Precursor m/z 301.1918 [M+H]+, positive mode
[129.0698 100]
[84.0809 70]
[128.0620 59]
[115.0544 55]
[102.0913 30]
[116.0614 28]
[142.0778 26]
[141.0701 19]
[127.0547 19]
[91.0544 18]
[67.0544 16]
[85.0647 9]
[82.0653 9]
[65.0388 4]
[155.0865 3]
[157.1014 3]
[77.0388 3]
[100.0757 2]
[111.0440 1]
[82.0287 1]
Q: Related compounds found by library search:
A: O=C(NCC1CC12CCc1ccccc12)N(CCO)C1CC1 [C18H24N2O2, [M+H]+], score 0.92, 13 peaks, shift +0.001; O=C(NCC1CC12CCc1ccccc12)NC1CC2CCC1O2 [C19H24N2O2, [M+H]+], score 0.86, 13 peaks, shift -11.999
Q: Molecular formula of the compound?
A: C18H24N2O2
Q: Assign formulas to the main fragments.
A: 129.0698 C10H9+; 128.0620 C10H8+; 115.0544 C9H7+; 102.0913 C5H12NO+; 84.0809 C5H10N+
Q: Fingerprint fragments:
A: 91.0544 = benzyl/tropylium
Q: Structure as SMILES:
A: c1cccc2c1CCC21CC1CNC(=O)N1CCCC1CO
Q: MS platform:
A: Bruker timsTOF Pro 2
Q: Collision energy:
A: 60 eV
Q: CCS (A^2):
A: 165.8
